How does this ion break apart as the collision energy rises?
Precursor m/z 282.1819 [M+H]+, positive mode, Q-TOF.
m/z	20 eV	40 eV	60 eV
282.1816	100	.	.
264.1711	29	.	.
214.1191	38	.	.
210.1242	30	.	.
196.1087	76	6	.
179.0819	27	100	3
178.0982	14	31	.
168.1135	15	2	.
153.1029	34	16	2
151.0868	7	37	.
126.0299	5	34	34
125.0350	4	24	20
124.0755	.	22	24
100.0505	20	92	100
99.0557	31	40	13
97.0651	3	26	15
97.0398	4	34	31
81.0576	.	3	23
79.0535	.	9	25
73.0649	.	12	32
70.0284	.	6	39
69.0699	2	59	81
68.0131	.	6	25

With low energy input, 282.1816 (C14H24N3O3+) is the prominent product ion; with high energy input, 100.0505 (C3H6N3O+) is.
Q: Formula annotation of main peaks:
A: 264.1711 C14H22N3O2+; 214.1191 C9H16N3O3+; 210.1242 C10H16N3O2+; 196.1087 C9H14N3O2+; 179.0819 C9H11N2O2+; 178.0982 C9H12N3O+; 168.1135 C8H14N3O+; 153.1029 C8H13N2O+
Q: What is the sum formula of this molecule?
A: C14H23N3O3
Q: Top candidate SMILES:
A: CC(C)C(O)Cc1nc(CC(=O)NC2CCCC2)no1
